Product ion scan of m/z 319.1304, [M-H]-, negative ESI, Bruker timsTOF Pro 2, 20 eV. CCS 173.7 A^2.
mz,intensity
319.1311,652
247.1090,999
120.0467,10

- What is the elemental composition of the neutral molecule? C16H20N2O5
- What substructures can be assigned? carboxylic acid; amide; benzene ring
- Structure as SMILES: NC(=O)c1cccc(C(=O)N(CCC(=O)O)CC2CCCO2)c1
